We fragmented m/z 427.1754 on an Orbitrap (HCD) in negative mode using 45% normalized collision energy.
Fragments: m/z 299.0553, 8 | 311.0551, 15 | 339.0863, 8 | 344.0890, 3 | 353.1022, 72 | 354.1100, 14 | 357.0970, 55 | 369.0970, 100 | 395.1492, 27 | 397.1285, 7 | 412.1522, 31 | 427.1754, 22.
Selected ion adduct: [M-H]-. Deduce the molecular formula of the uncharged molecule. C24H28O7. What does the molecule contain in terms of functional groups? phenol, alcohol, methoxy, benzene ring, prenyl. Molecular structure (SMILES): COc1c(O)cc2oc3cc(O)c(CCC(C)(C)O)c(O)c3c(=O)c2c1CC=C(C)C. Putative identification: Cratoxylone. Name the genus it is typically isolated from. Garcinia.
